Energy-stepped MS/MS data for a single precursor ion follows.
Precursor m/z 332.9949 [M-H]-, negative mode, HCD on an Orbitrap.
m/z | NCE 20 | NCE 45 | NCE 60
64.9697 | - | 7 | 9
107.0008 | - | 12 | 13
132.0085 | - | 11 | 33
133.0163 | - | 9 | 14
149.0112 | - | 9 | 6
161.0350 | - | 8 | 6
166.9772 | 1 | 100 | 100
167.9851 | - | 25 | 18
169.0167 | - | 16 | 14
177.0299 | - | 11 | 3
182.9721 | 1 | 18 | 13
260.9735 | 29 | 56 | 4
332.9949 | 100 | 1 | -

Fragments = 260.9735 C8H6ClN2O4S-, 167.9851 C7H3ClNO2-, 132.0085 C7H2NO2-
Formula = C11H11ClN2O6S
Smiles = CN(CCC(=O)O)S(=O)(=O)c1cc2oc(=O)[nH]c2cc1Cl
Name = 3-(N-methyl-5-chloro-2-oxo-2,3-dihydro-1,3-benzoxazole-6-sulfonamido)propanoic acid
